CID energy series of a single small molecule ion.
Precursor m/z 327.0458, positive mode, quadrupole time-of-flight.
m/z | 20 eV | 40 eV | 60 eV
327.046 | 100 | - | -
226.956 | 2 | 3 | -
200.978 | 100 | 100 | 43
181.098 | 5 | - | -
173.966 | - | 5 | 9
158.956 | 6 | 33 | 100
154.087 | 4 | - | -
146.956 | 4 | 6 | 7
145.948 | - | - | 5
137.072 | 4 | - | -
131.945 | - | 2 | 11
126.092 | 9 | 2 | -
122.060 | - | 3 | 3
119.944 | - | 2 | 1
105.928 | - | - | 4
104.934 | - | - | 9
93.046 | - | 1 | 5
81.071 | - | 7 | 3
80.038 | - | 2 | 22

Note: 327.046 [C12H16BrN4O2+] is the top peak at low CE, replaced by 158.956 [C4H4BrN2+] once the energy is high.
Adduct	[M+H]+
Fragments	200.978 C5H6BrN4+, 158.956 C4H4BrN2+, 80.038 C4H4N2+
Formula	C12H15BrN4O2
Smiles	n1c(Cn2cc(Br)cn2)noc1C1CCOC(C)C1
